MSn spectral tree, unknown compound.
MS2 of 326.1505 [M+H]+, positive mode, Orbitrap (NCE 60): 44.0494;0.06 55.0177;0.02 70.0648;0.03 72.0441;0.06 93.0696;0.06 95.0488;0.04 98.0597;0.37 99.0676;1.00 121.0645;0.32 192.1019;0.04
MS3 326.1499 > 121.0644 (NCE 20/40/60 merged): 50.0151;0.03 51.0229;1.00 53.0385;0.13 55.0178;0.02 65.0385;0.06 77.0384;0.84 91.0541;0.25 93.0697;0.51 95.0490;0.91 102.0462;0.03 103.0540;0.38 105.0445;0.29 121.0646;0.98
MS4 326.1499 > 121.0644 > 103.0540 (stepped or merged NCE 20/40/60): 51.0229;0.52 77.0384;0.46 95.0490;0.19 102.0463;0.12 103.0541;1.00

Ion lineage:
C18H20N3O3+ -(C10H11N3O2)-> C8H9O+ -(H2O)-> C8H7+
- Formula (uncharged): C18H19N3O3
- Structure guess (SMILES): CC(Oc1ccccc1)C(=O)NCCn1cc(-c2ccoc2)cn1
